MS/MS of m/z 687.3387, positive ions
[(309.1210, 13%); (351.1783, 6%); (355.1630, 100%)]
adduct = [2M+Na]+
formula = C18H24N2O4
precursor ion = C36H48N4NaO8+
groups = ester; amide; furan
smiles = c1(CCC(C)NC(=O)c2c(C)[nH]c(C(=O)OCC)c2C)ccco1
instrument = Bruker timsTOF Pro 2
collision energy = 20/40/60 eV combined
ccs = 259.6
